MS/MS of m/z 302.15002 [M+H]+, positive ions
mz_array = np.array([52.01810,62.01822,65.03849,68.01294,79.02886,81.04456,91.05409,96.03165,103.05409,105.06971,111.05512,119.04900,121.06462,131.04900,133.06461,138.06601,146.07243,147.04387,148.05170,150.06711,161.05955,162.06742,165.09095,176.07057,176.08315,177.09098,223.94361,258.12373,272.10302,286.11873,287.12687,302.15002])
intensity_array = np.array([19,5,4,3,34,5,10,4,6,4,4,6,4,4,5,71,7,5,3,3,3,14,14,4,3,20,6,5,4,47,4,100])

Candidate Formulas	C16H19N3O3 (+0.3 ppm), C8H21ClFN7O2 (-0.6 ppm), C9H25ClN5O2P (-2.3 ppm), C11H20ClN7O (+3.2 ppm), C11H19F4N3O2 (+4.7 ppm); 14 CHNOPSFCl formulas within 5 ppm
Formula	C16H19N3O3
Precursor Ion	C16H20N3O3+
Diagnostic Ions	91.05409 = benzyl/tropylium
Smiles	COc1cc(N2CCc3cc(OC)c(OC)cc3C2)ncn1
Instrument	Orbitrap ID-X, MSn scans merged into one pseudo-MS2
Collision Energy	merged NCE 20/40/45/60
